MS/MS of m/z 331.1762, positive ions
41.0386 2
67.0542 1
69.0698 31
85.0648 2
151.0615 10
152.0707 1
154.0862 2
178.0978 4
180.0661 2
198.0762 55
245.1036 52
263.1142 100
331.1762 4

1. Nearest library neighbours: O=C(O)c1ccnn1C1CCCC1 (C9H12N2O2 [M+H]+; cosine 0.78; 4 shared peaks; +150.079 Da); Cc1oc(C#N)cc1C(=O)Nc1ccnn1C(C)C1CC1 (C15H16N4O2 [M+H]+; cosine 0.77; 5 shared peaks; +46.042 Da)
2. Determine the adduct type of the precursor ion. [M+H]+
3. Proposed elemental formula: C17H22N4O3
4. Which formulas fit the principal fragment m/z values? 263.1142 C12H15N4O3+, 245.1036 C12H13N4O2+, 178.0978 C9H12N3O+, 151.0615 C6H7N4O+, 69.0698 C5H9+
5. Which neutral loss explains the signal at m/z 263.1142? C5H8
6. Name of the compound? N-[1-(1-cyclopropylethyl)-1H-pyrazol-5-yl]-2-(oxan-4-yl)-1,3-oxazole-4-carboxamide
7. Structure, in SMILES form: C(C)(C1CC1)n1nccc1NC(=O)c1coc(C2CCOCC2)n1
8. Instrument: Orbitrap ID-X
9. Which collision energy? NCE 30%
